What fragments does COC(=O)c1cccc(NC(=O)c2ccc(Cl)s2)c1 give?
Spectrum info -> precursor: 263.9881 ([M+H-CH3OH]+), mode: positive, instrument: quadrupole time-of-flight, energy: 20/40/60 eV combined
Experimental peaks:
strong (>30%): 144.952 263.989
medium (5-30%): 72.984 201.025 203.014 116.956 235.993 217.983 173.030
weak (<5%): 234.986 172.022 94.030 146.022 200.017
Collision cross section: 156.9
